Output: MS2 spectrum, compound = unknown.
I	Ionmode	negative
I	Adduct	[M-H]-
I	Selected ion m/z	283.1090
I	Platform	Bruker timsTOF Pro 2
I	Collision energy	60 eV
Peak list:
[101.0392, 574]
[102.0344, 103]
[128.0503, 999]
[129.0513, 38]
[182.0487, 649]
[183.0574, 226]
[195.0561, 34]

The [M-H]- assignment implies a neutral mass of 283.1090 + 1.0073 = 284.1163 Da.
10 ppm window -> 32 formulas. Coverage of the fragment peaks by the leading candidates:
C16H16N2O3 +0.6 ppm, 99%
C11H17ClN6O +3.7 ppm, 89%
C10H17N6O2P +4.3 ppm, 99%
C9H13FN8O2 +6.1 ppm, 99%
C14H13FN6 -8.1 ppm, 90%
Equal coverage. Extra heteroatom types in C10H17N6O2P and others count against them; C16H16N2O3 stands (+0.6 ppm, RDBE 10).
Fragment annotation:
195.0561 C12H7N2O-, loss of C4H8O2
183.0574 C11H7N2O-, loss of C5H8O2
182.0487 C11H6N2O-, loss of C5H9O2
128.0503 C9H6N-, loss of C7H9NO3
Spectrum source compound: O=C(NC(CC1CC1)C(=O)O)c1cccc2cnccc12, C16H16N2O3.
